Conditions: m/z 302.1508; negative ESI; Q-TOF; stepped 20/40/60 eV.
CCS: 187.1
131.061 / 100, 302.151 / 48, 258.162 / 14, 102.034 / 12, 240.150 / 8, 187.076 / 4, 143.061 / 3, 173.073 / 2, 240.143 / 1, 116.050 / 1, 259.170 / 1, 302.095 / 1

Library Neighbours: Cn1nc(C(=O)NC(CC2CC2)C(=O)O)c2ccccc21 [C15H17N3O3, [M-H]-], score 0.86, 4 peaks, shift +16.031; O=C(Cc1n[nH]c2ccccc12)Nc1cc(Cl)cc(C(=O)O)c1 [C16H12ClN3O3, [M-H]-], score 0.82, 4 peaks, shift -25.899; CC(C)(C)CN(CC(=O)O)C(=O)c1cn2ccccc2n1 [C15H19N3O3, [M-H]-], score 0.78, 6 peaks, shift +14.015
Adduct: [M-H]-
Formula: C16H21N3O3
Smiles: Cn1nc(C(=O)N(CC(=O)O)CC(C)(C)C)c2ccccc21
